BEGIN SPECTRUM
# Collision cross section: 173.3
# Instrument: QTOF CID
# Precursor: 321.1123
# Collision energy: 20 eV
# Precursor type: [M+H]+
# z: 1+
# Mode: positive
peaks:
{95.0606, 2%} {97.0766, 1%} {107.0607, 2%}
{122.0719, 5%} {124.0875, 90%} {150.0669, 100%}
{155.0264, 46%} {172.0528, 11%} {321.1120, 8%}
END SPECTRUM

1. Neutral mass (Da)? 320.1040
2. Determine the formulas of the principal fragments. 155.0264 C8H8ClO+; 150.0669 C7H8N3O+; 124.0875 C6H10N3+
3. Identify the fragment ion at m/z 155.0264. C8H8ClO+
4. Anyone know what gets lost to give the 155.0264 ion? C7H10N4O
5. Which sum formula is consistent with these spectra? C15H17ClN4O2
6. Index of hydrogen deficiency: 9
7. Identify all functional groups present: methoxy; urea; benzene ring; pyrimidine; aryl chloride
8. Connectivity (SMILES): COc1cccc(Cl)c1CNC(=O)NCc1ccnc(C)n1
